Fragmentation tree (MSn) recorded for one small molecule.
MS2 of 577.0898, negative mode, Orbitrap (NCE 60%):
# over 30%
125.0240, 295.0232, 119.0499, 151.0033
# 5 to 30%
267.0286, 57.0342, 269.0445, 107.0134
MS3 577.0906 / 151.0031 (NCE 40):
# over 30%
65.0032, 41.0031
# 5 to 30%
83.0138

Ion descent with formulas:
C30H22ClO10-, minus C23H19ClO6 gives C7H3O4-
Q: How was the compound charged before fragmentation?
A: [M+Cl]-
Q: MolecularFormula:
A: C30H22O10
Q: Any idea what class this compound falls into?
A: Biflavonoids and polyflavonoids
Q: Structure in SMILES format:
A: c12c(c(O)cc(O)c1C1C(=O)c3c(O)cc(O)cc3OC1c1ccc(O)cc1)C(=O)CC(c1ccc(O)cc1)O2
Q: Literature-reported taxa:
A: Garcinia multiflora, Garcinia kola, Garcinia dulcis, Garcinia thwaitesii, among others
